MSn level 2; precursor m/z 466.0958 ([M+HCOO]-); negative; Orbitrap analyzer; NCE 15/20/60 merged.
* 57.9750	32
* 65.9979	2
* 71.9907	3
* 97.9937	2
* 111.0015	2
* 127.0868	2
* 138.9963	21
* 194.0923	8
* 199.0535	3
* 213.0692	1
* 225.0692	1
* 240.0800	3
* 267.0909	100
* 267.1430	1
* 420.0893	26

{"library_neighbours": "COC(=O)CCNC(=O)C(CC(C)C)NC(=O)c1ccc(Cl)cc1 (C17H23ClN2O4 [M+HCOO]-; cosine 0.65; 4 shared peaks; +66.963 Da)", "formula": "C18H20ClN5O3S", "groups": "amide, urea, benzene ring, piperidine, thiazole, aryl chloride", "smiles": "NC(=O)C1CCN(C(=O)Cc2csc(NC(=O)Nc3ccc(Cl)cc3)n2)CC1", "name": "1-[2-(2-{[(4-CHLOROPHENYL)CARBAMOYL]AMINO}-1,3-THIAZOL-4-YL)ACETYL]PIPERIDINE-4-CARBOXAMIDE"}
